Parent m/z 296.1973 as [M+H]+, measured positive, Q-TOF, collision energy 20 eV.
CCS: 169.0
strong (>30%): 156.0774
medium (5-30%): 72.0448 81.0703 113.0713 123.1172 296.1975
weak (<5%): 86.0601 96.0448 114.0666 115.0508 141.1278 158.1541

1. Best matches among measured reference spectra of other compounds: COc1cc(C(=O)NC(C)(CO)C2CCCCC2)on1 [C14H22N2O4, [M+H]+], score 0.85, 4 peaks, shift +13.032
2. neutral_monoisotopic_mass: 295.1896
3. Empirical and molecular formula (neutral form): C15H25N3O3
4. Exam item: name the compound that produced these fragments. 1-(2-cyclohexyl-1-hydroxypropan-2-yl)-3-(3,5-dimethyl-1,2-oxazol-4-yl)urea
5. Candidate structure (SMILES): Cc1noc(C)c1NC(=O)NC(C)(CO)C1CCCCC1
